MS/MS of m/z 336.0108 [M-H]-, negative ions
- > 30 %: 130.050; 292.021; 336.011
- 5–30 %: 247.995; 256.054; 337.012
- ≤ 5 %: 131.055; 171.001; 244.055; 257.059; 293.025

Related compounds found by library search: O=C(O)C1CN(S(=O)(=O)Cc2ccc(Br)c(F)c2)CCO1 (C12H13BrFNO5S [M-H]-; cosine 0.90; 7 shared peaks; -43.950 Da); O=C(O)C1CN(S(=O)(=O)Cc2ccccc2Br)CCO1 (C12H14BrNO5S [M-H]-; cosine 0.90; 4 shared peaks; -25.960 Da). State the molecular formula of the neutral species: C12H13ClFNO5S. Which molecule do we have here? 4-[(2-chloro-4-fluorophenyl)methanesulfonyl]morpholine-2-carboxylic acid. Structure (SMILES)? C1COC(C(=O)O)CN1S(=O)(=O)Cc1ccc(F)cc1Cl. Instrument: Bruker timsTOF Pro 2. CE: 20 eV. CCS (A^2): 174.2.
